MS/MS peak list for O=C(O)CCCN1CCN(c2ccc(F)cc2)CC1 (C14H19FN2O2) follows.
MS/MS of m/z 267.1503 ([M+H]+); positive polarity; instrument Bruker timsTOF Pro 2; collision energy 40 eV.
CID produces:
strong (>30%): 87.0450 [C4H7O2+] 112.0766 [C6H10NO+] 138.0719 [C8H9FN+] 178.0907 [C10H11FN2+]
medium (5-30%): 69.0345 [C4H5O+] 84.0819 [C5H10N+] 136.0563 [C8H7FN+] 150.0718 [C9H9FN+]
